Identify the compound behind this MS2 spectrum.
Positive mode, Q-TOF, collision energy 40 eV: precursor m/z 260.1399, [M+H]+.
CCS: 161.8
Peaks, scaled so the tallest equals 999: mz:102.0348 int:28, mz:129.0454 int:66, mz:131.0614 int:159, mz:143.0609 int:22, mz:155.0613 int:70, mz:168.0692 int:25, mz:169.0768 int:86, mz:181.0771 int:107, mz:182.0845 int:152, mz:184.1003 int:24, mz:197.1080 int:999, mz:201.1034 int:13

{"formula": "C14H17N3O2", "groups": "amide; alcohol; aniline nitrogen; nitrile; benzene ring; piperidine", "smiles": "N#Cc1ccc(N2CCCC(O)(CC(N)=O)C2)cc1"}
